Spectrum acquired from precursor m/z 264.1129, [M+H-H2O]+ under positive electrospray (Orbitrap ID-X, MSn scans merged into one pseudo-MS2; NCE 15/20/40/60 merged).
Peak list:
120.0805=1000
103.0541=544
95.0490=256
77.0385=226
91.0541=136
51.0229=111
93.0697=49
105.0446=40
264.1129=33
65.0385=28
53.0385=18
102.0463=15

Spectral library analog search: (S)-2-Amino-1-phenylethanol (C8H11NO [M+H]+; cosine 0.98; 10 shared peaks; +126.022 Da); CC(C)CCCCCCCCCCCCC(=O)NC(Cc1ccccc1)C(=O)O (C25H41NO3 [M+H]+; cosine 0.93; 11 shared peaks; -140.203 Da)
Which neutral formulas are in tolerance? C16H15N3O2 (-0.8 ppm), C9H15N9S (-3.3 ppm), C10H21Cl2N5 (-4.3 ppm); 13 CHNOPSFCl formulas within 5 ppm
Which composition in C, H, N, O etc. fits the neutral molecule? C16H15N3O2
Parent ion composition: C16H14N3O+
Can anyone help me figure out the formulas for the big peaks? 120.0805 C8H10N+; 103.0541 C8H7+; 77.0385 C6H5+
Report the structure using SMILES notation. N#Cc1ccc(NC(=O)NCC(O)c2ccccc2)cc1
